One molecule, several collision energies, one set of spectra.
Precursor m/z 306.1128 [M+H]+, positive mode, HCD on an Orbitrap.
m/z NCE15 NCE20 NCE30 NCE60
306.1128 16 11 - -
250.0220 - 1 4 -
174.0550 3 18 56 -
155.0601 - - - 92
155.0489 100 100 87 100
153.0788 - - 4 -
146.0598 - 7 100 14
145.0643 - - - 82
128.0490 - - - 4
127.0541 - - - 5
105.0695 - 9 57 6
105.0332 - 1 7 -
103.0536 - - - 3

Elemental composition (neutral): C19H15NO3. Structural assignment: c1cccc2cccc(C(=O)Oc3ccc(NC(C)=O)cc3)c12.
